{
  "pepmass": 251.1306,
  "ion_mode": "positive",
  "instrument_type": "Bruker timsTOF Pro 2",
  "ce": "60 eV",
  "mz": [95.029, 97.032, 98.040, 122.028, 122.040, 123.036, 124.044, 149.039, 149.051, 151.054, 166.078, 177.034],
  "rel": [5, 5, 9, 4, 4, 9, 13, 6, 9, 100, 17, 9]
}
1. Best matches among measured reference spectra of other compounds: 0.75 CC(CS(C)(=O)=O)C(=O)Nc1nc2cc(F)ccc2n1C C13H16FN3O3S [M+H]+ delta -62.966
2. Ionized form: [M+H]+
3. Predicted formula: C12H15FN4O
4. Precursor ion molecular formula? C12H16FN4O+
5. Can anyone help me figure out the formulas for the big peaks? 177.034 C8H4FN3O+; 166.078 C8H9FN3+; 149.051 C8H6FN2+
6. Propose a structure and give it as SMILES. CCC(N)C(=O)Nc1nc2cc(F)ccc2n1C
